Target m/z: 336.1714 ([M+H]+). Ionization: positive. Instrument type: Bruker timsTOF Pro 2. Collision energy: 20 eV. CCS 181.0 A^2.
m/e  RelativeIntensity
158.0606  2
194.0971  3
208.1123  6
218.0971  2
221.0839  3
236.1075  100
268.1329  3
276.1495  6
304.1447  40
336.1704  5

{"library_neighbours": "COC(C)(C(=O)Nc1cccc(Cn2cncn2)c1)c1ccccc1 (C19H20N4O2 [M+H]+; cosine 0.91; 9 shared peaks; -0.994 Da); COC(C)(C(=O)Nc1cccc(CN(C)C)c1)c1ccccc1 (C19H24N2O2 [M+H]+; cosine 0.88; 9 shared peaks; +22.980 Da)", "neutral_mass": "335.1634", "candidate_formulas": "C13H21N9S (+0.2 ppm), C8H24F2N7O3P (-1.5 ppm), C9H24ClF2N7O2 (-2.0 ppm), C20H21N3O2 (+2.2 ppm), C12H25N5O4S (+4.2 ppm); 37 CHNOPSFCl formulas within 10 ppm", "formula": "C20H21N3O2", "fragments": "304.1447 C19H18N3O+, 276.1495 C18H18N3+, 236.1075 C16H14NO+, 221.0839 C15H11NO+, 208.1123 C15H14N+", "smiles": "COC(C)(C(=O)Nc1cccc(Cn2cccn2)c1)c1ccccc1"}
